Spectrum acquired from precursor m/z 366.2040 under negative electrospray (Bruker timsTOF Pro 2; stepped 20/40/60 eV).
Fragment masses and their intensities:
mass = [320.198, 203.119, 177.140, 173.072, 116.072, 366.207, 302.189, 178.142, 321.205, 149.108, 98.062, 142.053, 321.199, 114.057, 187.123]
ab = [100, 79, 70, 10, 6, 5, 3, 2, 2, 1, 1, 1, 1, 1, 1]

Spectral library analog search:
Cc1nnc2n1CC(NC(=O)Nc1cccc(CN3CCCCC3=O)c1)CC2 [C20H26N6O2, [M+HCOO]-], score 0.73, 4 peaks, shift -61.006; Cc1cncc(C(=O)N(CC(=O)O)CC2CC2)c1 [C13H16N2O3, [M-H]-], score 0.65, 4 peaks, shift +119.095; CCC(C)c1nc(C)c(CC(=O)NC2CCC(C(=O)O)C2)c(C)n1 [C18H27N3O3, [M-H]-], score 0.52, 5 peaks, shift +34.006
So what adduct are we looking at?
[M+HCOO]-
Neutral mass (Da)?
321.2052
Proposed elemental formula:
C17H27N3O3
Proposed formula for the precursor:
C18H28N3O5-
Any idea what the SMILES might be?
CCC(C)c1nc(C)c(CC(=O)N2CC(O)CC2CO)c(C)n1
Which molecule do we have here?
2-[2-(butan-2-yl)-4,6-dimethylpyrimidin-5-yl]-1-[4-hydroxy-2-(hydroxymethyl)pyrrolidin-1-yl]ethan-1-one
